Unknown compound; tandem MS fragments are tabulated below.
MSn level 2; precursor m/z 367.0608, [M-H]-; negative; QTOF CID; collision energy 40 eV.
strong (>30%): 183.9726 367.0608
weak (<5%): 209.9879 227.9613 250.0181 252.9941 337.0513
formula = C17H18Cl2N2O3
groups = amide, benzene ring, indole, morpholine, aryl chloride
smiles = O=C(c1[nH]c2ccc(Cl)cc2c1Cl)N1CCOC2(CCOCC2)C1
